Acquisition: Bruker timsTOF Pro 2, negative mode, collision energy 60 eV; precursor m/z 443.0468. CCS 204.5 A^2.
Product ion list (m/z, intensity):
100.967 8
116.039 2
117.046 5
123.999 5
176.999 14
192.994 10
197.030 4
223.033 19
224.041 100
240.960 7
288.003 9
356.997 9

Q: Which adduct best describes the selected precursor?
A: [M-H]-
Q: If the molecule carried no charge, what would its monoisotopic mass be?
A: 444.0538
Q: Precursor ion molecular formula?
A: C17H14F3N4O3S2-
Q: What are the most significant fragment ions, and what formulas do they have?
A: 176.999 C7H4F3S-; 117.046 C7H5N2-; 100.967 CF3S-
Q: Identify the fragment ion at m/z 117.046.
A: C7H5N2-
Q: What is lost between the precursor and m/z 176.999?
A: C10H10N4O3S
Q: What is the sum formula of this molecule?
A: C17H15F3N4O3S2
Q: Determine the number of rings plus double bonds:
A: 11
Q: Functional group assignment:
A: aniline nitrogen, sulfonamide, thioether, benzene ring, trifluoromethyl
Q: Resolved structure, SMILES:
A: CN(C)c1nnc(-c2ccc(NS(=O)(=O)c3ccc(SC(F)(F)F)cc3)cc2)o1
